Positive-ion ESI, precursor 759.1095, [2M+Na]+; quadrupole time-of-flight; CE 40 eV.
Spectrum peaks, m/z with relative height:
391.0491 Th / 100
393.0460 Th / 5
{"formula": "C16H17ClN2O4S"}
